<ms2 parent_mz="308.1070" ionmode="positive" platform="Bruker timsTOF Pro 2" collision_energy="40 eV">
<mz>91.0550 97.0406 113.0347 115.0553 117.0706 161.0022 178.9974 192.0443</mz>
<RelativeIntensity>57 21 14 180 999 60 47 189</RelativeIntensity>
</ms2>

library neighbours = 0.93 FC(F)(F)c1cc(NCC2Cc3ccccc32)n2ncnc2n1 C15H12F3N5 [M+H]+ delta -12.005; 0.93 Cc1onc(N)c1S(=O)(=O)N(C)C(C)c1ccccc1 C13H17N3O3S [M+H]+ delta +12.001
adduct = [M+H]+
candidate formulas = C11H18FN3O4S (-1.6 ppm), C14H17N3O3S (+2.2 ppm), C13H22ClNO3S (-3.8 ppm), C9H18ClN7OS (+4.9 ppm); 45 CHNOPSFCl formulas within 10 ppm
formula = C14H17N3O3S
smiles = Cc1onc(N)c1S(=O)(=O)N(C)C1CCc2ccccc21
